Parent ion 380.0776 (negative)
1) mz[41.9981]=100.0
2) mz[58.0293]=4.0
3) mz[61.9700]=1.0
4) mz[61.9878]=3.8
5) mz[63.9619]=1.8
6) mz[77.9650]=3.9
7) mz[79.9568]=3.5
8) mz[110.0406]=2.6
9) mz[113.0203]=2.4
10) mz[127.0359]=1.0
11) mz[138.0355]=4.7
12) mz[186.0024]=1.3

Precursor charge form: [M-H]-. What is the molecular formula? C18H17F2NO4S. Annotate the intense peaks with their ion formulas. 79.9568 O3S-; 77.9650 NO2S-; 58.0293 C2H4NO-; 41.9981 CNO-. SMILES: O=C(CC1OCCc2ccccc21)NS(=O)(=O)Cc1cccc(F)c1F. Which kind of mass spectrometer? Orbitrap ID-X. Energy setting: NCE 60%.
